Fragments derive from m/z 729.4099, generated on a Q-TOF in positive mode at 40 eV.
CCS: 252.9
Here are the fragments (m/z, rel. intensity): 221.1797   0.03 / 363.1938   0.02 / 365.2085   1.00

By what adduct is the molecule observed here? [2M+H]+. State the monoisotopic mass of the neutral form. 364.2012. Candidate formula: C20H24N6O. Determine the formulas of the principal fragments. 365.2085 C20H25N6O+.
